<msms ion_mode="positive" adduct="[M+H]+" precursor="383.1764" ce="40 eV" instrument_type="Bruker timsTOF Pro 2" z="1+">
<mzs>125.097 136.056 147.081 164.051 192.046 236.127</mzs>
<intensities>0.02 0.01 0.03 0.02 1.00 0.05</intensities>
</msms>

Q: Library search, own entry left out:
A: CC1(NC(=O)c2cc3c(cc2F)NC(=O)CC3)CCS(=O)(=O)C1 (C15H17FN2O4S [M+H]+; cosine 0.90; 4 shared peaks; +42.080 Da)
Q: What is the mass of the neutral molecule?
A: 382.1693
Q: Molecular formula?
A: C22H23FN2O3
Q: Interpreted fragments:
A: 192.046 C10H7FNO2+
Q: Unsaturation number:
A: 12
Q: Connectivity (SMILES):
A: CCOc1ccc(C2CCCN2C(=O)c2cc3c(cc2F)NC(=O)CC3)cc1
Q: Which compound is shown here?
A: 6-[2-(4-ethoxyphenyl)pyrrolidine-1-carbonyl]-7-fluoro-1,2,3,4-tetrahydroquinolin-2-one
